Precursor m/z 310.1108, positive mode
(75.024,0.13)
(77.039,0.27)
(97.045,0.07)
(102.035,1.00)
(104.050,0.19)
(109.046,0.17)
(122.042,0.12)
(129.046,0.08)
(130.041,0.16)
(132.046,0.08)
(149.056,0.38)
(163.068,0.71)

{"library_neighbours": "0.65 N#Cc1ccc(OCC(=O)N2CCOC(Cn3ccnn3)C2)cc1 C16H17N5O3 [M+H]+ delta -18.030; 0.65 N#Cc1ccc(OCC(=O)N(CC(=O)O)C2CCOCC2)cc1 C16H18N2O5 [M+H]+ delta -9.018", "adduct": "[M+H]+", "candidate_formulas": "C8H14ClF2N9 (+2.1 ppm), C16H12FN5O (+3.0 ppm), C12H21Cl2N3O2 (+7.9 ppm); 40 CHNOPSFCl formulas within 10 ppm", "formula": "C16H12FN5O", "diagnostic_ions": "109.046 = fluorobenzyl; 77.039 = phenyl", "name": "2-{[1-(2-fluoro-5-methylphenyl)-1H-1,2,3,4-tetrazol-5-yl]methoxy}benzonitrile", "smiles": "Cc1ccc(F)c(-n2nnnc2COc2ccccc2C#N)c1", "instrument": "Bruker timsTOF Pro 2", "collision_energy": "60 eV", "ccs": "168.3"}
